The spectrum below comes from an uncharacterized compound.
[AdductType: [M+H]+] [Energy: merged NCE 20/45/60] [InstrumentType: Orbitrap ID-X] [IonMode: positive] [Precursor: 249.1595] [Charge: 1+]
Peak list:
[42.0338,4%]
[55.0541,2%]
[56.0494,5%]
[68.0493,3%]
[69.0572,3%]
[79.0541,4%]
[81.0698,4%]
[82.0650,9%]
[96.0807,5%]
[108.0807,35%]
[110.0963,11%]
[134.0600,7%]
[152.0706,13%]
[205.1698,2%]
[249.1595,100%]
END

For [M+H]+ the neutral molecule weighs 249.1595 - 1.0073 = 248.1522.
Candidate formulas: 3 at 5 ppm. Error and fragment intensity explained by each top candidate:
C14H20N2O2 -1.0 ppm, 100%
C9H21ClN6 +2.4 ppm, 42%
C7H20N8S -3.8 ppm, 79%
Evidence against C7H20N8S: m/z 134.0600 is matched only by C8H8NO+ from C14H20N2O2.
Best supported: C14H20N2O2, mass error -1.0 ppm, RDBE 6.
Top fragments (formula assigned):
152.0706 C8H10NO2+, loss of C6H11N
134.0600 C8H8NO+, loss of C6H13NO
110.0963 C7H12N+, loss of C7H9NO2
108.0807 C7H10N+, loss of C7H11NO2
96.0807 C6H10N+, loss of C8H11NO2
82.0650 C5H8N+, loss of C9H13NO2
56.0494 C3H6N+, loss of C11H15NO2
Fragment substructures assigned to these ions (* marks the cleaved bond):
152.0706 *C(*)n1c(C)cc(C(=O)O)c1C
110.0963 *C1CN2CCC1CC2
108.0807 *C1CN2CCC1CC2
96.0807 *CN1CCC(*)CC1
Assigned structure C1C(n2c(C)cc(C(=O)O)c2C)C2CCN1CC2; molecular formula C14H20N2O2.
Note: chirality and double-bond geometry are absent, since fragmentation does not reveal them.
